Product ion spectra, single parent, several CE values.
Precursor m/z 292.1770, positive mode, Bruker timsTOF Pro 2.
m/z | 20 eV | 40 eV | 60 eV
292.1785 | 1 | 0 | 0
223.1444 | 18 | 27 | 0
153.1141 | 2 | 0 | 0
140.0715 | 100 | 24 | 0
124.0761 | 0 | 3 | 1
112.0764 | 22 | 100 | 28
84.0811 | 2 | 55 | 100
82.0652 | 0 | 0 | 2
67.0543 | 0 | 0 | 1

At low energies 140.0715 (C7H10NO2+) dominates the spectrum; 84.0811 (C5H10N+) does so at high energies.
Which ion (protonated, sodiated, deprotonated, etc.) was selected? [M+H]+. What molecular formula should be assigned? C14H21N5O2. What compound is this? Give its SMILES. O=C1CCCCN1CC(=O)N1CCCC1Cn1ccnn1.
